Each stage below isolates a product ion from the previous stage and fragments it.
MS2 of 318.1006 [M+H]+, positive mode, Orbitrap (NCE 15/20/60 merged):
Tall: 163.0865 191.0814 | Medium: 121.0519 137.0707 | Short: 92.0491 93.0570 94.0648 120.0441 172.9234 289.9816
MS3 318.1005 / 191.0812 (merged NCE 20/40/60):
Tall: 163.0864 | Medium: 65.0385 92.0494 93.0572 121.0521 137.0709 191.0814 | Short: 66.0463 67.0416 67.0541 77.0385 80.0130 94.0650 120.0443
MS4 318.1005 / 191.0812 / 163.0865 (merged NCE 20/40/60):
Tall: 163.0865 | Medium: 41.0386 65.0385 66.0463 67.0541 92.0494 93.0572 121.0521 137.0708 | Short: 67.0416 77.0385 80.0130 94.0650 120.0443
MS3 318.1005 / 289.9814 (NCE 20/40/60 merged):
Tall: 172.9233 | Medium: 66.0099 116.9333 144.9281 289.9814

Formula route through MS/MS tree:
C16H17ClN3O2+, minus C6H6ClN gives C10H11N2O2+, minus CO gives C9H11N2O+
formula: C16H16ClN3O2
smiles: CC(C(=O)Nc1ccccc1Cl)n1nc(C2CC2)ccc1=O
